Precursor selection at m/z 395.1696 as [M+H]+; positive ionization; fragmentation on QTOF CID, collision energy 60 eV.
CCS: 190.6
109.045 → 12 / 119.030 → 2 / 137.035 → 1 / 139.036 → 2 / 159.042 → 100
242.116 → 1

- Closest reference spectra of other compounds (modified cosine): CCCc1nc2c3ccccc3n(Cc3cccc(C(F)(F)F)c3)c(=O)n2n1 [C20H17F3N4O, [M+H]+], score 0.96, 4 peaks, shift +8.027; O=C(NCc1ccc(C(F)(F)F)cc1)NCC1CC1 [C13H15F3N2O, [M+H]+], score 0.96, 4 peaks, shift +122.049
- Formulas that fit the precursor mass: C19H21F3N4O2 (+1.7 ppm), C15H26F4O7 (+2.2 ppm), C18H26ClF3N2O2 (-3.0 ppm); 121 CHNOPSFCl formulas within 10 ppm
- Candidate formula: C19H21F3N4O2
- Assign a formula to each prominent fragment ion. 159.042 C8H6F3+; 109.045 C7H6F+
- List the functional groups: amide, methoxy, tertiary amine, benzene ring, piperidine, trifluoromethyl
- SMILES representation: COc1ccc(C(=O)NC2CCN(Cc3cccc(C(F)(F)F)c3)CC2)nn1
- Identify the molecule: 6-methoxy-N-(1-{[3-(trifluoromethyl)phenyl]methyl}piperidin-4-yl)pyridazine-3-carboxamide
